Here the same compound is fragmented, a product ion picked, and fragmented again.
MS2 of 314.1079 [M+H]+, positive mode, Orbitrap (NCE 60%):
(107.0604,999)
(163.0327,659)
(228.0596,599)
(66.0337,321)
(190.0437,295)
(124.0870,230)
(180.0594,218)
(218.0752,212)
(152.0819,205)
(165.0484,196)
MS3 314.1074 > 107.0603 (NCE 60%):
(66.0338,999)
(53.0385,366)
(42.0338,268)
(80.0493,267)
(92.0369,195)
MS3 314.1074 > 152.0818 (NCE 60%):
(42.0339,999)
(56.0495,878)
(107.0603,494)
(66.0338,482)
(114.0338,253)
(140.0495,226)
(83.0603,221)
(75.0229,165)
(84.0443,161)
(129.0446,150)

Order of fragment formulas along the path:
C15H16N5OS+ -(C9H9N3OS)-> C6H7N2+
C15H16N5OS+ -(C8H6N2S)-> C7H10N3O+
{"formula": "C15H15N5OS", "smiles": "C1c2nc(C)[nH]c(=O)c2CN1c1ncnc2sc(C)c(C)c12"}
